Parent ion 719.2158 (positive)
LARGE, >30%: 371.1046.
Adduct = [2M+Na]+
Formula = C17H20N2O4S
Precursor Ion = C34H40N4NaO8S2+
Instrument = Bruker timsTOF Pro 2
Collision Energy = 60 eV
Ccs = 274.2
